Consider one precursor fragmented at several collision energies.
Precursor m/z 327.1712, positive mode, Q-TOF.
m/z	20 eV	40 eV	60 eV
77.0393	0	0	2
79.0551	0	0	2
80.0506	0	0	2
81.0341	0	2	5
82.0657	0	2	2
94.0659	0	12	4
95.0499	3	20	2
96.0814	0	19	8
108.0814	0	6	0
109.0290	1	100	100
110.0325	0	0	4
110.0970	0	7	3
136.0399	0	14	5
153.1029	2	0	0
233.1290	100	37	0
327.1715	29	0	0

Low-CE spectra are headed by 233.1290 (C13H17N2O2+); high-CE spectra are headed by 109.0290 (C6H5O2+).
{"adduct": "[M+H]+", "fragments": "233.1290 C13H17N2O2+, 136.0399 C7H6NO2+, 109.0290 C6H5O2+, 96.0814 C6H10N+, 95.0499 C6H7O+, 94.0659 C6H8N+", "formula": "C19H22N2O3", "smiles": "c1cccc(OCc2ccoc2C(=O)N2CCC3(CCNC3)C2)c1"}
